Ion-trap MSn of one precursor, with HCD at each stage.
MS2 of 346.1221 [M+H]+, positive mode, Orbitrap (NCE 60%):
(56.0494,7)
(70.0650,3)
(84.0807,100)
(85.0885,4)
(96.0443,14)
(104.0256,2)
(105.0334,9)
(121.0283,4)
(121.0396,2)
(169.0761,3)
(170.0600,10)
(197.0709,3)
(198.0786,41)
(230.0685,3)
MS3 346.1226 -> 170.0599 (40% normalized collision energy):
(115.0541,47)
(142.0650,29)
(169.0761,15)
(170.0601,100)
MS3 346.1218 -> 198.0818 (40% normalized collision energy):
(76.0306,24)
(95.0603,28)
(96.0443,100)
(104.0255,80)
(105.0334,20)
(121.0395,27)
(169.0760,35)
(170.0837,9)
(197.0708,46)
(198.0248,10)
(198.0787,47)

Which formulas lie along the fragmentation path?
C17H20N3O3S+ -(C8H6NO2)-> C9H14N2OS+
Formula: C17H19N3O3S
Smiles: O=C(Nc1cccnc1)c1cccc(S(=O)(=O)N2CCCCC2)c1
